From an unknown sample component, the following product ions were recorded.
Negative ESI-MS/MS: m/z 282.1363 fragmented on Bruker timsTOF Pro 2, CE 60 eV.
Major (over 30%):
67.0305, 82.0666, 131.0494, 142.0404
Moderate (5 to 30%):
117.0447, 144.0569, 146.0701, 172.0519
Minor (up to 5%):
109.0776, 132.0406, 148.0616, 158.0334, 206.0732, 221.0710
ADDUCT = [M-H]-
FORMULA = C15H17N5O
SMILES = CCCn1nccc1C(=O)Nc1nc2ccccc2n1C
